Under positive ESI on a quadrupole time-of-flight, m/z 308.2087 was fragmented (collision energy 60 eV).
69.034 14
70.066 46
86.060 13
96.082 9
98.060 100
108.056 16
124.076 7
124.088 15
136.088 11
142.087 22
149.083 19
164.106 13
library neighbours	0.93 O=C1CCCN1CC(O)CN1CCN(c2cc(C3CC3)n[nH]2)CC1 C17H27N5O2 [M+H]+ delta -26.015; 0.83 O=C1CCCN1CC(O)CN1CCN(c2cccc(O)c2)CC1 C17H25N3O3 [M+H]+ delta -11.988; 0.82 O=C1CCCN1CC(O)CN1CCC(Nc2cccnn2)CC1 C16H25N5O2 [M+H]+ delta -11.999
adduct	[M+H]+
candidate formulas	C15H25N5O2 (+1.9 ppm), C10H23F2N9 (-9.8 ppm), C13H24F3N5 (+9.9 ppm); 10 CHNOPSFCl formulas within 10 ppm
formula	C15H25N5O2
precursor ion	C15H26N5O2+
fragments	149.083 C7H9N4+; 142.087 C7H12NO2+; 124.088 C6H10N3+; 108.056 C5H6N3+; 98.060 C5H8NO+; 86.060 C4H8NO+; 70.066 C4H8N+; 69.034 C4H5O+
smiles	Cc1cc(N2CCN(CC(O)CN3CCCC3=O)CC2)n[nH]1
